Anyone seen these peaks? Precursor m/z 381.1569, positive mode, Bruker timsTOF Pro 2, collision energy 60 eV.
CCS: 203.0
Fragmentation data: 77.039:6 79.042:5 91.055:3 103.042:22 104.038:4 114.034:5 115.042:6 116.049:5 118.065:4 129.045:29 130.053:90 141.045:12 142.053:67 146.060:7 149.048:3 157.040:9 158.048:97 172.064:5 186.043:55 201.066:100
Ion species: [M+H]+. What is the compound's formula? C20H20N4O4. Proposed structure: COC(=O)N(C)c1ccc(NC(=O)c2ccn(-c3cccc(OC)c3)n2)cc1.
